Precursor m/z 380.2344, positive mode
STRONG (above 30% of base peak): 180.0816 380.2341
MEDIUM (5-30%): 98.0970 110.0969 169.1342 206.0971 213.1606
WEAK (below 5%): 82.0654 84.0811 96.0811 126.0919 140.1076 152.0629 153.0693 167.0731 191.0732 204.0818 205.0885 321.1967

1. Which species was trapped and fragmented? [M+H]+
2. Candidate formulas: C17H35Cl2N5 (+0.5 ppm), C15H31ClFN7O (+2.3 ppm), C23H29N3O2 (+3.0 ppm), C17H34ClN3O4 (+8.8 ppm); 34 CHNOPSFCl formulas within 10 ppm
3. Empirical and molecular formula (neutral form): C23H29N3O2
4. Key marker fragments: 84.0811 = tetrahydropyridinium (piperidine type)
5. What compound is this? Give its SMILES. CC(=O)NCC1CCN(CC(O)Cn2c3ccccc3c3ccccc32)CC1
6. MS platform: Bruker timsTOF Pro 2
7. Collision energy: stepped 20/40/60 eV
8. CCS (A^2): 184.9
